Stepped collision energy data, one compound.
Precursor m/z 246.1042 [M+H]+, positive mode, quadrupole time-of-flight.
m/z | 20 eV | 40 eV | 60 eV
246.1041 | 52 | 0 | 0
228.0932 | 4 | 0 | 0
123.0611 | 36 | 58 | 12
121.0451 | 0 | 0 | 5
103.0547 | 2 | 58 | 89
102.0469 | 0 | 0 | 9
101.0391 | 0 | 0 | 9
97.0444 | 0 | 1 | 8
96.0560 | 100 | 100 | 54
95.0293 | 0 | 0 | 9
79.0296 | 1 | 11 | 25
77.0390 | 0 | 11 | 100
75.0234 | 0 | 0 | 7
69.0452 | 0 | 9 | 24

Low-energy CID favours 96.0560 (C4H6N3+), whereas high-energy CID favours 77.0390 (C6H5+).
1. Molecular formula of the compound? C13H12FN3O
2. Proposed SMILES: CC(C(=O)Nc1cnccn1)c1cccc(F)c1
